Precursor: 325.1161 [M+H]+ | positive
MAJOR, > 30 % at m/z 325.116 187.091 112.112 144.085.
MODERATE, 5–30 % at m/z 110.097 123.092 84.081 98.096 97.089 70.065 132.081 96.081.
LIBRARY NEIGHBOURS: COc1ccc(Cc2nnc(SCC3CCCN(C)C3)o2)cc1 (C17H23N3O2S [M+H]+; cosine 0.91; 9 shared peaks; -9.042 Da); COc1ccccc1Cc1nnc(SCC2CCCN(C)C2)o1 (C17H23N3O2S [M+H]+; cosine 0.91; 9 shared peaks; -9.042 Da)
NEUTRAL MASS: 324.1079
CANDIDATE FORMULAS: C14H20N4OS2 (+3.0 ppm), C11H16ClF3N6 (+3.4 ppm), C18H16N2O4 (-6.7 ppm), C11H16N8O2S (-8.9 ppm); 64 CHNOPSFCl formulas within 10 ppm
FORMULA: C14H20N4OS2
FRAGMENTS: 144.085 C7H14NS+, 112.112 C7H14N+, 110.097 C7H12N+, 98.096 C6H12N+, 97.089 C6H11N+, 96.081 C6H10N+, 84.081 C5H10N+, 70.065 C4H8N+
DIAGNOSTIC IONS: 84.081 = tetrahydropyridinium (piperidine type)
SMILES: Cc1nc(C)c(-c2nnc(SCC3CCCN(C)C3)o2)s1
INSTRUMENT: Bruker timsTOF Pro 2
COLLISION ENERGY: 20/40/60 eV combined
CCS: 178.6
